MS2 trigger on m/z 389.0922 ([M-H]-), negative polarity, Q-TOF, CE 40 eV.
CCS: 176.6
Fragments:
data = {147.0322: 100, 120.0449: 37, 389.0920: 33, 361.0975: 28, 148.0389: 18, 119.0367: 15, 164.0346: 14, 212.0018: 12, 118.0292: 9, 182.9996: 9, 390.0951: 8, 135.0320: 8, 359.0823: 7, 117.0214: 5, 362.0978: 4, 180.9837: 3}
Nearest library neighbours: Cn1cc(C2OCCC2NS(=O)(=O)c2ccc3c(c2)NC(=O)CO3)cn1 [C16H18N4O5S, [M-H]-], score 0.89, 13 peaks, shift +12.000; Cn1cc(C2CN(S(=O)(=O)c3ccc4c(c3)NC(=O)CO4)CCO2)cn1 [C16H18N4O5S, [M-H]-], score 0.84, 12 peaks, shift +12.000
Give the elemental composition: C17H18N4O5S
Calculated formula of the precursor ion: C17H17N4O5S-
Structure, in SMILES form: CCn1cnc2c(c1=O)CCN(S(=O)(=O)c1ccc3c(c1)NC(=O)CO3)C2
